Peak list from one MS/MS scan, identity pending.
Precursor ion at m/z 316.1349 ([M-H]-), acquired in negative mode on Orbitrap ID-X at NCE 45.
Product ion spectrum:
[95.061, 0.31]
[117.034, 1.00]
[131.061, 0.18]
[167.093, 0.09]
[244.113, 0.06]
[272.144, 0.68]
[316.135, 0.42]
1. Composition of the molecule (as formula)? C21H19NO2
2. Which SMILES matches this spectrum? O=c1c(-c2ccccc2)c(O)c2c(n1-c1ccccc1)CCCC2
